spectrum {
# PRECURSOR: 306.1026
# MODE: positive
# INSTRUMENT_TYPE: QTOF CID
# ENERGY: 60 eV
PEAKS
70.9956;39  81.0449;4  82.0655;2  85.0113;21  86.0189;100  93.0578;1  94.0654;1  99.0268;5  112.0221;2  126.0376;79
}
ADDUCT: [M+H]+
NEUTRAL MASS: 305.0946
FORMULA: C13H15N5O2S
GROUPS: imidazole, thiazole, pyrimidine
SMILES: Cc1nc(Cn2cnc3c2c(=O)n(C)c(=O)n3C)sc1C
